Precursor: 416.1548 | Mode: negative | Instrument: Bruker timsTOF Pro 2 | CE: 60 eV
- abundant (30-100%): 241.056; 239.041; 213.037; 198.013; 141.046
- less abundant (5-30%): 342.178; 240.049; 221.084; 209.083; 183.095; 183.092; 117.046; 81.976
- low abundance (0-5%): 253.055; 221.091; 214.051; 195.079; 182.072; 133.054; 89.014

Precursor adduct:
[M-H]-
What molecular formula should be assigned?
C23H23N5OS
Title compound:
2-({6-methyl-1-phenyl-1H-pyrazolo[3,4-d]pyrimidin-4-yl}sulfanyl)-N-(2,4,6-trimethylphenyl)acetamide
Canonical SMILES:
Cc1cc(C)c(NC(=O)CSc2nc(C)nc3c2cnn3-c2ccccc2)c(C)c1
